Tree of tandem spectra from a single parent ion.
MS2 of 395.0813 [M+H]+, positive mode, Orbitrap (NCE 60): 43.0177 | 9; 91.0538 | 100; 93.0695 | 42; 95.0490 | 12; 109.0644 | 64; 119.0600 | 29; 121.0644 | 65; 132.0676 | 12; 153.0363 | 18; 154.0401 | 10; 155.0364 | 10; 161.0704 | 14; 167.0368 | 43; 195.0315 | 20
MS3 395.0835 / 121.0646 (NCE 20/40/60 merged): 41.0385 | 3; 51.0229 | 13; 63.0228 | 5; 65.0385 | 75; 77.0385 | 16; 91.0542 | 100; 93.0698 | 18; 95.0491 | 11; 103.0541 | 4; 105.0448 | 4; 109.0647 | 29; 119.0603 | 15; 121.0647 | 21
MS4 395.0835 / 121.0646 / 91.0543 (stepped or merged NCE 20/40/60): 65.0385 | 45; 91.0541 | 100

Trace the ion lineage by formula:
C18H20ClN2O4S+, minus C10H11ClN2O3S gives C8H9O+, minus CH2O gives C7H7+
- Give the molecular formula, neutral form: C18H19ClN2O4S
- Elucidated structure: Cc1cccc(OCC(=O)Nc2ccc(Cl)c(N3CCCS3(=O)=O)c2)c1
